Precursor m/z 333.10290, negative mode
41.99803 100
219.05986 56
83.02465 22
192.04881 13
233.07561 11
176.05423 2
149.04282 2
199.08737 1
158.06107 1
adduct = [M-H]-
formula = C15H18N4O3S
precursor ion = C15H17N4O3S-
fragments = 233.07561 C12H13N2OS-; 219.05986 C11H11N2OS-; 83.02465 C3H3N2O-; 41.99803 CNO-
groups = amide, imide, urea, thiophene, pyrimidine
smiles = CNC(=O)NC(=O)Cn1cnc2sc3c(c2c1=O)CCCCC3
instrument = Orbitrap ID-X
collision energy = NCE 60%
